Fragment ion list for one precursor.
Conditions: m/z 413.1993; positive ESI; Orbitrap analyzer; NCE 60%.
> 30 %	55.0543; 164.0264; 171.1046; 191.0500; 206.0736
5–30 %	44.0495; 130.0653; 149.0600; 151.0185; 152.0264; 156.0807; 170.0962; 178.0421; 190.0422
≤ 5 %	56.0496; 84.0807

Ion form [M+H]+; neutral M computed as 413.1993 - 1.0073 = 412.1920.
Of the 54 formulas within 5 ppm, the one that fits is C24H29ClN2O2 (+0.6 ppm, RDBE 11).
Proposed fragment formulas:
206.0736 C12H13ClN+, loss of C12H17NO2
171.1046 C12H13N+, loss of C12H17ClNO2
170.0962 C12H12N+, loss of C12H18ClNO2
164.0264 C9H7ClN+, loss of C15H23NO2
156.0807 C11H10N+, loss of C13H20ClNO2
152.0264 C8H7ClN+, loss of C16H23NO2
130.0653 C9H8N+, loss of C15H22ClNO2; indolylmethyl (quinolinium)
55.0543 C4H7+, loss of C20H23ClN2O2
44.0495 C2H6N+, loss of C22H24ClNO2
Fragmentation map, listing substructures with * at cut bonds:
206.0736 *C(C)(C)Cc1c[nH]c2ccc(Cl)cc12
171.1046 *c1ccc2[nH]cc(CC(*)(C)C)c2c1
170.0962 *c1ccc2[nH]cc(CC(*)(C)C)c2c1
164.0264 *Cc1c[nH]c2ccc(Cl)cc12
Best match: CC(C)(Cc1c[nH]c2ccc(Cl)cc12)NCCOc1ccccc1OCC1CC1 [C24H29ClN2O2]
Isomers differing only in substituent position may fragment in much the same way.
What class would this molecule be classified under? Indoles
